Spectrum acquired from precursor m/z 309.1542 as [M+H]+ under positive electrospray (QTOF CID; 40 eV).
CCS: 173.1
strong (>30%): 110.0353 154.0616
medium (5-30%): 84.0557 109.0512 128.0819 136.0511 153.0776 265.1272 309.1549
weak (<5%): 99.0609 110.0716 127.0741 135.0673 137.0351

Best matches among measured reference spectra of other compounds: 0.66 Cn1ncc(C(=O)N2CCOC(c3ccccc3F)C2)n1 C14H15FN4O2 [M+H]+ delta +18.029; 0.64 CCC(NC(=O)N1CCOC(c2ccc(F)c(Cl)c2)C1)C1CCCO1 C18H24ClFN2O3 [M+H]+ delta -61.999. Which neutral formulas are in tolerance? C15H21FN4S (-0.6 ppm), C9H20F4N4O3 (-0.7 ppm), C12H19F3N4O2 (+3.0 ppm), C10H16N10O2 (+3.7 ppm), C10H24N6OS2 (+5.3 ppm); 24 CHNOPSFCl formulas within 10 ppm. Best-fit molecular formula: C12H19F3N4O2. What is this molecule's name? 5-amino-1-(2-hydroxyethyl)-N-(1,1,1-trifluoro-3,3-dimethylbutan-2-yl)-1H-pyrazole-4-carboxamide. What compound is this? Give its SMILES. C(F)(F)(F)C(NC(=O)c1cnn(CCO)c1N)C(C)(C)C.
